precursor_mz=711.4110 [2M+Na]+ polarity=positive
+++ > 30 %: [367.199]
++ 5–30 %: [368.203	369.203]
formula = C20H28N2O3
fragments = 367.199 C20H28N2NaO3+
instrument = Bruker timsTOF Pro 2
collision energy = 60 eV
ccs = 265.3
